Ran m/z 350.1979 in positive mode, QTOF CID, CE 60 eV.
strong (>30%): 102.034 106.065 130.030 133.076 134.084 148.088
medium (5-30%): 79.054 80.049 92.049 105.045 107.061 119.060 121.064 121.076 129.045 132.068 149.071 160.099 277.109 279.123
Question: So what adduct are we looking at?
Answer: [M+H]+
Question: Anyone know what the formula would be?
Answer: C20H23N5O
Question: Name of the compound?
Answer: 4-cyano-N-{[6-(4-ethylpiperazin-1-yl)pyridin-3-yl]methyl}benzamide
Question: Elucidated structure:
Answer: CCN1CCN(c2ccc(CNC(=O)c3ccc(C#N)cc3)cn2)CC1
